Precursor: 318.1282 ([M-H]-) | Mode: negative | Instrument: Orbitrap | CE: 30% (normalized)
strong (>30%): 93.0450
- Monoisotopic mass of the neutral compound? 319.1354
- Candidate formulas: C16H21N3O2S (+0.1 ppm), C12H24ClF2NO4 (-2.2 ppm), C18H22ClNO2 (+4.9 ppm); 22 CHNOPSFCl formulas within 5 ppm
- What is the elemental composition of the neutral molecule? C16H21N3O2S
- Report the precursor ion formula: C16H20N3O2S-
- What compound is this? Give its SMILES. CC(C)(C)c1ccc(S(=O)(=O)N2CCc3nc[nH]c3C2)cc1
